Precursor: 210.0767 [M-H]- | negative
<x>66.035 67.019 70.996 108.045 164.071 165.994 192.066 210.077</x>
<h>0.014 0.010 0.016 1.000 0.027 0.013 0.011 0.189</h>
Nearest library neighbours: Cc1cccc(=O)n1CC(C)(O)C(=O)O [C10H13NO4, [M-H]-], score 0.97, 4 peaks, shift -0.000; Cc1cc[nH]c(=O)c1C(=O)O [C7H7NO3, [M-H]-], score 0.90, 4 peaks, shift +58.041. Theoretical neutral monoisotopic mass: 211.0845. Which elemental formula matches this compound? C10H13NO4. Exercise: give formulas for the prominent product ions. 108.045 C6H6NO-. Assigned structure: c1(C)ccn(CC(C)(O)C(=O)O)c(=O)c1. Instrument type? Orbitrap ID-X. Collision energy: merged NCE 20/30/60.
